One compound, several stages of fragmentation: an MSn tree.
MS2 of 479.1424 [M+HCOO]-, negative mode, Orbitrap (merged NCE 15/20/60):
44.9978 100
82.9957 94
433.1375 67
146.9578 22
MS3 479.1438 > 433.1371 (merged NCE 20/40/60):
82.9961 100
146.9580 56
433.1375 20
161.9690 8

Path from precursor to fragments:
C21H27N4O5S2- -(CH2O2)-> C20H25N4O3S2-
FORMULA: C20H26N4O3S2
SMILES: C1CCCC(C(=O)NC2CCN(c3ccccn3)CC2)N1S(=O)(=O)c1cccs1
